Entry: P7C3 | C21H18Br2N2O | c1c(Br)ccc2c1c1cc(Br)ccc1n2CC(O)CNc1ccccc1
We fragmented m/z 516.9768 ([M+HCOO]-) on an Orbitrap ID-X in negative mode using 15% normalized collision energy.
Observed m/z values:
{(44.9978 1.00), (78.9186 0.09) Br-, (134.0608 0.19) C8H8NO-, (321.8866 0.20) C12H6Br2N-, (452.9591 0.27) C21H15Br2N2-, (470.9695 0.29) C21H17Br2N2O-, (516.9753 0.67)}
